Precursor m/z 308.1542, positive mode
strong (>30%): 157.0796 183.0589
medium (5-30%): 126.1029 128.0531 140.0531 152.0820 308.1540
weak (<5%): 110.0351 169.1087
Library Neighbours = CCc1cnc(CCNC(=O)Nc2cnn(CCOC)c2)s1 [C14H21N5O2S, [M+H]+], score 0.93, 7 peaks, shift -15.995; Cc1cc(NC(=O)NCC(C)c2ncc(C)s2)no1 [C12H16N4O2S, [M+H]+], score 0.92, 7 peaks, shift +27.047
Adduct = [M+H]+
Neutral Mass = 307.1467
Formula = C14H21N5OS
Precursor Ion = C14H22N5OS+
Smiles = C(C)(C)n1cc(NC(=O)NCCc2nc(C)c(C)s2)cn1
Instrument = Bruker timsTOF Pro 2
Collision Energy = 20 eV
Ccs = 179.1
